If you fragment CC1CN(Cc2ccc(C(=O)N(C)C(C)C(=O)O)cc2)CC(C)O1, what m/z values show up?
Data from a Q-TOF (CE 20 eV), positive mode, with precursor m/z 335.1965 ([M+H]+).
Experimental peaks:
30-100%: 220.0976 [C12H14NO3+], 232.1335 [C14H18NO2+], 335.1969 [C18H27N2O4+] | 0-5%: 102.0551 [C4H8NO2+], 114.0915 [C6H12NO+], 176.1072 [C11H14NO+], 250.1452
Collision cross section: 191.0
